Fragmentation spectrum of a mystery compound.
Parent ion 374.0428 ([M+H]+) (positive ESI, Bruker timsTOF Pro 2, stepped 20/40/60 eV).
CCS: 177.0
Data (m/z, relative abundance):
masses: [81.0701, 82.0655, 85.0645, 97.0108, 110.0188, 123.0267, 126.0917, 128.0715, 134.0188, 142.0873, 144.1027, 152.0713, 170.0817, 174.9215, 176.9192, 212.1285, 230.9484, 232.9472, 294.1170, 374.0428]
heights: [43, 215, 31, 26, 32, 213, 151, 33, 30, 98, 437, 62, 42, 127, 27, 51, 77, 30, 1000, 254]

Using [M+H]+, the arithmetic 374.0428 - 1.0073 gives 373.0355 Da for M.
Elemental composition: C15H20BrNO3S, +2.1 ppm, RDBE 6.
Subformula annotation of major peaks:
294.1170 C15H20NO3S+, loss of hydrogen bromide (BrH)
230.9484 C8H8BrOS+, loss of C7H13NO2
174.9215 C5H4BrS+, loss of C10H17NO3
152.0713 C8H10NO2+, loss of C7H11BrOS
144.1027 C7H14NO2+, loss of C8H7BrOS
142.0873 C7H12NO2+, loss of C8H9BrOS
126.0917 C7H12NO+, loss of C8H9BrO2S
123.0267 C7H7S+, loss of C8H14BrNO3
82.0655 C5H8N+, loss of C10H13BrO3S
Explained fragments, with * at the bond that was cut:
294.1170 *c1ccc(CCCC(=O)N2CCC(CC(=O)O)CC2)s1
230.9484 *C(=O)CCCc1ccc(Br)s1
174.9215 *Cc1ccc(Br)s1
152.0713 *C(=O)CC1CCN(C(*)=O)CC1
Pretty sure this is 2-{1-[4-(5-bromothiophen-2-yl)butanoyl]piperidin-4-yl}acetic acid, C15H20BrNO3S, SMILES O=C(O)CC1CCN(C(=O)CCCc2ccc(Br)s2)CC1.
